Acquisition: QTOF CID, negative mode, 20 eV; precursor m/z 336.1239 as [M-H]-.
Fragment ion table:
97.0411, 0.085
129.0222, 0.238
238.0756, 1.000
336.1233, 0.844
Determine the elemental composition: C15H20ClN5O2
Structure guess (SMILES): CCc1n[nH]c(C(=O)NC2CCCC2Oc2cnn(C)c2)c1Cl
Name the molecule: 4-chloro-3-ethyl-N-[(1S,2R)-2-[(1-methyl-1H-pyrazol-4-yl)oxy]cyclopentyl]-1H-pyrazole-5-carboxamide
